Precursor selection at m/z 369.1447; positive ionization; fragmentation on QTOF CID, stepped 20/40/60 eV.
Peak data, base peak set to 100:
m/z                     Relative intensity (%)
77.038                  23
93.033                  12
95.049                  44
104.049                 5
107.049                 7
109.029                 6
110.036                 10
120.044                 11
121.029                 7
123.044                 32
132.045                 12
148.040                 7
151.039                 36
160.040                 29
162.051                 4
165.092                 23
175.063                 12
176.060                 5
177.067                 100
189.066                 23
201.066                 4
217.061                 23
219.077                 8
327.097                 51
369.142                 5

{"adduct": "[M+H]+", "formula": "C20H20N2O5", "smiles": "CCCOc1ccccc1OCC(=O)Nc1ccc2c(c1)C(=O)N(C)C2=O"}
